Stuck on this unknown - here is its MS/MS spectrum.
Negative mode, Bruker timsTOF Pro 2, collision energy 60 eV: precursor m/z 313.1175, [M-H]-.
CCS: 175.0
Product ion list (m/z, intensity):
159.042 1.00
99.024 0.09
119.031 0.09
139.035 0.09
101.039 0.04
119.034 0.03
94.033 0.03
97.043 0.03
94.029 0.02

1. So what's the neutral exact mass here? 314.1242
2. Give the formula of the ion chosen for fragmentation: C15H16F3N2O2-
3. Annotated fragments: 159.042 C8H6F3-; 119.031 C8H4F-; 99.024 C8H3-
4. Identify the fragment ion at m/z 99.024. C8H3-
5. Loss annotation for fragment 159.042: C7H10N2O2
6. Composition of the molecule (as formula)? C15H17F3N2O2
7. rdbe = 7
8. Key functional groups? amide, lactam, benzene ring, trifluoromethyl
9. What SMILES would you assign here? Cc1ccc(C(=O)NCC2CCCC(=O)N2)cc1C(F)(F)F
